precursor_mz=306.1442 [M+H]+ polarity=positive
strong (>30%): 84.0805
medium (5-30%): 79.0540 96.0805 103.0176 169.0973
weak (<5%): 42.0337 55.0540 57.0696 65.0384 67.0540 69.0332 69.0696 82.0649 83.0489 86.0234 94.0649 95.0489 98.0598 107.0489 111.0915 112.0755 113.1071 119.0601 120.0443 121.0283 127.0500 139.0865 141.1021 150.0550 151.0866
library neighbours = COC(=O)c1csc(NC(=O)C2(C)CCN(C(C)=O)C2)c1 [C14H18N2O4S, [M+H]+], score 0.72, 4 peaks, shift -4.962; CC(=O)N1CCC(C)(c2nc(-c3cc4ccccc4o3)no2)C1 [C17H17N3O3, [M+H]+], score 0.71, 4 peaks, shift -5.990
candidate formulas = C9H20N7O3P (+1.3 ppm), C15H19N3O4 (-2.1 ppm), C15H25ClFNS (-3.6 ppm); 12 CHNOPSFCl formulas within 5 ppm
formula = C15H19N3O4
precursor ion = C15H20N3O4+
smiles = CC1CCNC(=O)C1NC(=O)COc1ccc(C(N)=O)cc1
instrument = Orbitrap ID-X
collision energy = NCE 60
